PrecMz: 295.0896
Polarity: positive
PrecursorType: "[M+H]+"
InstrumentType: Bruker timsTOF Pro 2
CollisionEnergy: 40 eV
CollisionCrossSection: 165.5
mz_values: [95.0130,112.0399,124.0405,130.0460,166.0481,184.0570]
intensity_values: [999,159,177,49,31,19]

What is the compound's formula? C14H12F2N2O3. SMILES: O=C(CCNC(=O)c1ccco1)Nc1ccc(F)c(F)c1.
